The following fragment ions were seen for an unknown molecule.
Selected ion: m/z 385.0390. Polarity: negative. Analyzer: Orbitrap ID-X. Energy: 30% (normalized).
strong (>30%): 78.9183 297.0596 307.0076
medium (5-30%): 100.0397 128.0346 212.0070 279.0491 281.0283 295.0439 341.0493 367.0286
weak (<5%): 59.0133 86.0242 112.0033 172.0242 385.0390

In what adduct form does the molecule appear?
[M-H]-
MolecularFormula:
C15H19BrN2O5
Translate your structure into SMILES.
c1c(C)c(Br)c(C)c(NC(=O)CN(CC(=O)O)CC(=O)O)c1C
What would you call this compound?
Mebrofenin
